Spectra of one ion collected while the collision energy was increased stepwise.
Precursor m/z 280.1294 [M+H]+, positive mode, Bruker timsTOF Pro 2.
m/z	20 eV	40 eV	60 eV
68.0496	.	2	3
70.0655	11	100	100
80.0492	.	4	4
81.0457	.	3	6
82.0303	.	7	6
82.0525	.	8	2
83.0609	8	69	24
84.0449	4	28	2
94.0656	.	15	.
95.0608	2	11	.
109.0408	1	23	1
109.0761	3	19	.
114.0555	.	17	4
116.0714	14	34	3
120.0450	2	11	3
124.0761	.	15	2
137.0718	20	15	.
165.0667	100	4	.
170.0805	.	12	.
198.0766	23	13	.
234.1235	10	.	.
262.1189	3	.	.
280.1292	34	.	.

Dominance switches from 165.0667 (C8H9N2O2+) to 70.0655 (C4H8N+) across the collision energy range.
Fragments: 234.1235 C12H16N3O2+, 170.0805 C8H12NO3+, 165.0667 C8H9N2O2+, 137.0718 C7H9N2O+, 124.0761 C7H10NO+, 120.0450 C7H6NO+, 116.0714 C5H10NO2+, 114.0555 C5H8NO2+
Formula: C13H17N3O4
Smiles: O=C(O)C1CCCN1C(=O)CCc1nc(C2CC2)no1
Name: (2S)-1-[3-(3-cyclopropyl-1,2,4-oxadiazol-5-yl)propanoyl]pyrrolidine-2-carboxylic acid
